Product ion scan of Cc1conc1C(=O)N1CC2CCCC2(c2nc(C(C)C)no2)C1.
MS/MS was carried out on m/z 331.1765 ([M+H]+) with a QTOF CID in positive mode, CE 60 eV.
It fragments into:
77.0390 12
79.0545 6
80.0499 9
81.0579 4
81.0702 8
84.0449 2
91.0549 14
93.0705 8
108.0813 3
109.0888 3
110.0242 100
110.0973 4
163.1236 2
CCS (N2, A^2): 174.9
